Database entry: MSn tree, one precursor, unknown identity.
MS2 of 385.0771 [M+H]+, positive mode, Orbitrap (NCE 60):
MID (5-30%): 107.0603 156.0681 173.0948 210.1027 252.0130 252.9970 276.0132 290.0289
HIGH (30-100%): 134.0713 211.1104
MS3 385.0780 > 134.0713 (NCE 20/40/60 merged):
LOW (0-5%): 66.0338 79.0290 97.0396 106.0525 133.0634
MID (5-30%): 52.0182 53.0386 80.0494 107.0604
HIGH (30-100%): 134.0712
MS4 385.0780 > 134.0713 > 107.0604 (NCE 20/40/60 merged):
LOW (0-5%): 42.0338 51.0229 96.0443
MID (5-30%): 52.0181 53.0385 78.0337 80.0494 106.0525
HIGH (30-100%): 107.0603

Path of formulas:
C17H18BrN6+ -(C10H10BrN3)-> C7H8N3+ -(CHN)-> C6H7N2+
Question: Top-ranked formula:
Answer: C17H17BrN6
Question: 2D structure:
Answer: Cc1nc2nc(NC3CN(c4cnccn4)C3)ccc2c(C)c1Br
